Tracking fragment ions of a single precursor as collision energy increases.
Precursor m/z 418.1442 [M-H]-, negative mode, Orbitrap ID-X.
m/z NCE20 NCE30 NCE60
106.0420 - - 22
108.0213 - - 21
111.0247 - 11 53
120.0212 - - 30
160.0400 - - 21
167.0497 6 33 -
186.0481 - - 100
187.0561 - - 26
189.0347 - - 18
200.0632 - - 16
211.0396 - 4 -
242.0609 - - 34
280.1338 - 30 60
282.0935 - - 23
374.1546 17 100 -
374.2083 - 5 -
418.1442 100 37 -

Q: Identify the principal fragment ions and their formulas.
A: 374.1546 C24H21FNO2-; 282.0935 C17H13FNO2-; 280.1338 C18H18NO2-; 187.0561 C12H8FO-; 167.0497 C12H7O-; 160.0400 C9H6NO2-; 120.0212 C7H4O2-; 111.0247 C6H4FO-
Q: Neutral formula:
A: C25H22FNO4
Q: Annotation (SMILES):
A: c1(F)ccccc1Oc1ccc(C(=O)N(Cc2ccc(C(=O)O)cc2)CC2CC2)cc1
